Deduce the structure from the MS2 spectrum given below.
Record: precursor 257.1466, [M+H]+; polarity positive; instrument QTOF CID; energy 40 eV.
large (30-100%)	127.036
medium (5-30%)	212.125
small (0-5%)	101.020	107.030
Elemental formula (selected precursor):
C13H19F2N2O+
Identify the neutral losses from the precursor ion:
CH3NO (formamide (or NH3 + CO)) to 212.125
Give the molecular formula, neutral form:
C13H18F2N2O
State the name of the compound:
(2S)-2-{[(2,3-difluorophenyl)methyl]amino}-3,3-dimethylbutanamide
Suggested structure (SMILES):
C(NCc1cccc(F)c1F)(C(N)=O)C(C)(C)C
